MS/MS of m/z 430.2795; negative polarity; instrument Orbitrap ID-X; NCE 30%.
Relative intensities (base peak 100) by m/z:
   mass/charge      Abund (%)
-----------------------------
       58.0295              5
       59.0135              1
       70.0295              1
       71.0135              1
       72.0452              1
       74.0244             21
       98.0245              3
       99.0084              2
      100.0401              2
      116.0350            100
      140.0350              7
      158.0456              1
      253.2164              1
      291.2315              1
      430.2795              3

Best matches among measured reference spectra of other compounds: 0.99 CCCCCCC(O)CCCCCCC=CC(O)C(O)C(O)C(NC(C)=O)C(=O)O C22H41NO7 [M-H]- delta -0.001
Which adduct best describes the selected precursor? [M-H]-
What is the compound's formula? C22H41NO7
What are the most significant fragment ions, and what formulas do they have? 140.0350 C6H6NO3-; 116.0350 C4H6NO3-; 74.0244 C2H4NO2-; 58.0295 C2H4NO-
Structural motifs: carboxylic acid; ester; alcohol; primary amine
Write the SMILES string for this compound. CCCCCCC(O)CCCCCCC=CC(O)C(OC(C)=O)C(O)C(N)C(=O)O
Give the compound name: Fumifungin
